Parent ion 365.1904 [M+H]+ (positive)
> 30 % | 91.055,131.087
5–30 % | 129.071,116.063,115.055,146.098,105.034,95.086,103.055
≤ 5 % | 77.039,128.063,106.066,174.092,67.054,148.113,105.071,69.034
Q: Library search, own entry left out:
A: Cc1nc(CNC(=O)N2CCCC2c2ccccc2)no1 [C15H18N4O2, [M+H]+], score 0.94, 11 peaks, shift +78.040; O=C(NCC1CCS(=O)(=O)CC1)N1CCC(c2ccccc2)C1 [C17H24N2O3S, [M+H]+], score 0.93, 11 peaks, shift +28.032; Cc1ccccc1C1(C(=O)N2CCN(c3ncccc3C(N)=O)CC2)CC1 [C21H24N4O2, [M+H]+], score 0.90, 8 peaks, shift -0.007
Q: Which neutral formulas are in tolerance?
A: C19H25F5O (+1.6 ppm), C16H26F6O2 (-1.6 ppm), C19H28N2O3S (+2.9 ppm); 55 CHNOPSFCl formulas within 10 ppm
Q: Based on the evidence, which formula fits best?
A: C19H28N2O3S
Q: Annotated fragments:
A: 131.087 C10H11+, 129.071 C10H9+, 116.063 C9H8+, 115.055 C9H7+, 91.055 C7H7+
Q: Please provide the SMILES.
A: CS(=O)(=O)C1(CNC(=O)N2CCC(c3ccccc3)C2)CCCCC1
Q: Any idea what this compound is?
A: N-[(1-methanesulfonylcyclohexyl)methyl]-3-phenylpyrrolidine-1-carboxamide
Q: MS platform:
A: Bruker timsTOF Pro 2
Q: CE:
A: 60 eV
Q: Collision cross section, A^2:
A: 188.9
